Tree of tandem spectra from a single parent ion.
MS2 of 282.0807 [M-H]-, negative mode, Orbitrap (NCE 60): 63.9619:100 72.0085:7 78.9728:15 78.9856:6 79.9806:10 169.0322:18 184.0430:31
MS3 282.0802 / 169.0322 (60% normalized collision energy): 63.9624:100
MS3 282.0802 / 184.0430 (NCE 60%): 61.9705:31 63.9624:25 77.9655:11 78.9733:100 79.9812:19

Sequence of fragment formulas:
C13H16NO4S-, minus C5H7NO2 gives C8H9O2S-
C13H16NO4S-, minus C5H6O2 gives C8H10NO2S-
Question: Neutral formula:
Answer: C13H17NO4S
Question: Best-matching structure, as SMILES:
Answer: C=CCC(NS(=O)(=O)c1ccccc1CC)C(=O)O
